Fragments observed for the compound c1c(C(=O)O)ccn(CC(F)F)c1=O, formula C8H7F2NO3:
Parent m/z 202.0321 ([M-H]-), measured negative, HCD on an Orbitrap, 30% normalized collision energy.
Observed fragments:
90.0345 173 C6H4N-
94.0295 72 C5H4NO-
118.0295 999 C7H4NO-
130.0471 80 C6H6F2N-
138.0357 293 C7H5FNO-
158.0420 363 C7H6F2NO-
